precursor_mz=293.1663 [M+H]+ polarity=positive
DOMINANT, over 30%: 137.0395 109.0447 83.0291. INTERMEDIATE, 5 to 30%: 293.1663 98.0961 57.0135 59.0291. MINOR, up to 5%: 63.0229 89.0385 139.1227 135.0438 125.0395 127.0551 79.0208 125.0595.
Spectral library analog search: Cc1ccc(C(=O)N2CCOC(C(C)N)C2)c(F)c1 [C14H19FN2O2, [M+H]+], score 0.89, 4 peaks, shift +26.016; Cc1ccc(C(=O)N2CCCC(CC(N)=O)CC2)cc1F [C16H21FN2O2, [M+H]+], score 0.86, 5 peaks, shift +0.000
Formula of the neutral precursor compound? C16H21FN2O2
Give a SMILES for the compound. CC(=O)NCC1CCN(C(=O)c2ccc(F)cc2C)CC1
Instrument: Orbitrap ID-X, MSn scans merged into one pseudo-MS2
Energy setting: merged NCE 20/30/40/60
